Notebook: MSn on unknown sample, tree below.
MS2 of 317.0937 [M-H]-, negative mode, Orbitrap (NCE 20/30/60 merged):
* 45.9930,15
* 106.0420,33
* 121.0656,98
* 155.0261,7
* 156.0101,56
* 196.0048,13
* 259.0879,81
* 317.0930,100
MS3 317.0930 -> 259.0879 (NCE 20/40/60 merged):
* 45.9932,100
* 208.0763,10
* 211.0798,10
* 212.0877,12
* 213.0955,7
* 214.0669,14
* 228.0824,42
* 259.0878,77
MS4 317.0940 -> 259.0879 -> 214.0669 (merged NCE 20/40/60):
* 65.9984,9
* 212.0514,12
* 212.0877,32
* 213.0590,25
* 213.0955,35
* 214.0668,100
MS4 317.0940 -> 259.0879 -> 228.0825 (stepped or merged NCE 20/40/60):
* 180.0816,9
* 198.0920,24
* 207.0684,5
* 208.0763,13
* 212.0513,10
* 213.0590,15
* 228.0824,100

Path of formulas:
C16H14FN2O4- -(C2H2O2)-> C14H12FN2O2- -(CH3NO)-> C13H9FNO-
C16H14FN2O4- -(C2H2O2)-> C14H12FN2O2- -(HNO)-> C14H11FNO-
Molecular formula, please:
C16H15FN2O4
Write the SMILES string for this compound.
O=C(COc1ccc(CC)cc1)Nc1ccc(F)c([N+](=O)[O-])c1
